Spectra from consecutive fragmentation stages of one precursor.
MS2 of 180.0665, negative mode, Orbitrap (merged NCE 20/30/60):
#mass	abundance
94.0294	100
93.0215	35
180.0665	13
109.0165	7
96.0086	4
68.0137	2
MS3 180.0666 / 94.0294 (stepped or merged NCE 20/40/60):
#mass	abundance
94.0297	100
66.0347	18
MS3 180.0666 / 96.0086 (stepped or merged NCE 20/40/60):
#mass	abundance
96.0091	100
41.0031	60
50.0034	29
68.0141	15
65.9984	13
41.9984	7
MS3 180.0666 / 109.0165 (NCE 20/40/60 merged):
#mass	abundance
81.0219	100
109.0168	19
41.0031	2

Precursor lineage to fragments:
C9H10NO3-, minus C4H6O2 gives C5H4NO-
C9H10NO3-, minus C4H7O gives C5H3NO2-
Identify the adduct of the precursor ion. [M-H]-. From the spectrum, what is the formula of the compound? C9H11NO3. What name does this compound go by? 5-Isopropoxynicotinic acid. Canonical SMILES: CC(C)Oc1cncc(C(=O)O)c1.
